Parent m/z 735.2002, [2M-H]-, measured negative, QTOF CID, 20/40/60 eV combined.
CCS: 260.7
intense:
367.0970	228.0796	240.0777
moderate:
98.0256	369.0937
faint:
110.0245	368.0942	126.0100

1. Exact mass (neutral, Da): 368.1040
2. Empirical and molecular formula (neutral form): C19H17ClN4O2
3. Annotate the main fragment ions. 367.0970 C19H16ClN4O2-, 240.0777 C13H10N3O2-, 110.0245 C5H4NO2-, 98.0256 C4H4NO2-
4. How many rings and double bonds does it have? 13
5. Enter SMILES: O=C(NCc1nc2ccccc2[nH]1)C1CC(=O)N(c2ccc(Cl)cc2)C1
